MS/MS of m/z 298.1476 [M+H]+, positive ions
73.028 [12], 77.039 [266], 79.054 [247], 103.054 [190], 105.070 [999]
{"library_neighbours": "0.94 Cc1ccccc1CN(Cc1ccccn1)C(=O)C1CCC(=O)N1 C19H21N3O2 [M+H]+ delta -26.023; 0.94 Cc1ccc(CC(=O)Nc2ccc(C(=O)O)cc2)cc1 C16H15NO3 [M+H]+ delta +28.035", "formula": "C15H23NO3S", "precursor_ion": "C15H24NO3S+", "diagnostic_ions": "77.039 = phenyl", "rdbe": "5", "smiles": "S(C)(=O)(=O)CCC(=O)NC(CC)Cc1ccc(C)cc1", "instrument": "Bruker timsTOF Pro 2", "collision_energy": "60 eV", "ccs": "166.5"}
